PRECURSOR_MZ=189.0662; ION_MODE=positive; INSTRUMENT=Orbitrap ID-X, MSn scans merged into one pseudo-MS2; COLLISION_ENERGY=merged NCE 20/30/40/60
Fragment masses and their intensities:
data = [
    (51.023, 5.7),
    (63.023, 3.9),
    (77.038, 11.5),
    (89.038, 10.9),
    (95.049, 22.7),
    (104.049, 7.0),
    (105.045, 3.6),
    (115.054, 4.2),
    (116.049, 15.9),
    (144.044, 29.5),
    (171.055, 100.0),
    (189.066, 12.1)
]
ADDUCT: [M+H]+
CANDIDATE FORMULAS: C10H8N2O2 (+1.8 ppm), C5H11F3N2S (-3.1 ppm), C7H9FN2O3 (-4.2 ppm)
FORMULA: C10H8N2O2
FRAGMENTS: 171.055 C10H7N2O+; 77.038 C6H5+
NEUTRAL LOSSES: H2O (water) to 171.055
SMILES: O=C(O)c1cn[nH]c1-c1ccccc1
